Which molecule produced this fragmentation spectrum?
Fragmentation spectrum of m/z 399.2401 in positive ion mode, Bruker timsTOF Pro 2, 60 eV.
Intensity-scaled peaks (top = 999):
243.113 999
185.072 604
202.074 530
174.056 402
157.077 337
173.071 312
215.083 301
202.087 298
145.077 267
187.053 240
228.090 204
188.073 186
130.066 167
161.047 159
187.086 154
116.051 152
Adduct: [M+H]+
Precursor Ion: C22H31N4O3+
Formula: C22H30N4O3
Rdbe: 10
Smiles: Cn1cc(CNCC2CN(C3CC3)CCO2)c(-c2ccc3c(c2)OCCCO3)n1
